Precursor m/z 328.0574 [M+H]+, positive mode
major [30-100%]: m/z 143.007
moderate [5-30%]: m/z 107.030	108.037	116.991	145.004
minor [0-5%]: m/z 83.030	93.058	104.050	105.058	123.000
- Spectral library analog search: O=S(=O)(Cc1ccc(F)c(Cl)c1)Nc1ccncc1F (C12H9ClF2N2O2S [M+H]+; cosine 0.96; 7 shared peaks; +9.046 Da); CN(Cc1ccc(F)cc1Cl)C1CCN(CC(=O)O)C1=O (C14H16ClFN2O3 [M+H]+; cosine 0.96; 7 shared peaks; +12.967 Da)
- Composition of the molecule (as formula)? C15H15ClFNO2S
- Assign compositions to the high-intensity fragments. 143.007 C7H5ClF+; 108.037 C7H5F+; 107.030 C7H4F+
- Please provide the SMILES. Cc1ccc(NCc2ccc(Cl)c(F)c2)cc1S(C)(=O)=O
- Instrument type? Bruker timsTOF Pro 2
- Collision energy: 60 eV
- Collision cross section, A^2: 177.2
